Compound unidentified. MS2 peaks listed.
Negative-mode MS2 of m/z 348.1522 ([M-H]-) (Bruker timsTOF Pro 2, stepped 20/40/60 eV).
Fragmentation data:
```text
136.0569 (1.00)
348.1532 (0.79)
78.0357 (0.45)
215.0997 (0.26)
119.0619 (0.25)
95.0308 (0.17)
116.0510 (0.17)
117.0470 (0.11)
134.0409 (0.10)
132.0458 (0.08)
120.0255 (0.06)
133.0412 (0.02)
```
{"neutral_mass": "349.1590", "precursor_ion": "C21H19FN3O-", "fragments": "215.0997 C13H12FN2-, 136.0569 C8H7FN-, 119.0619 C7H7N2-, 116.0510 C8H6N-, 95.0308 C6H4F-", "formula": "C21H20FN3O", "rdbe": "13", "groups": "urea, benzene ring, pyridine, aryl fluoride", "name": "3-[(4-fluorophenyl)(pyridin-3-yl)methyl]-3-methyl-1-(2-methylphenyl)urea", "smiles": "Cc1ccccc1NC(=O)N(C)C(c1ccc(F)cc1)c1cccnc1"}
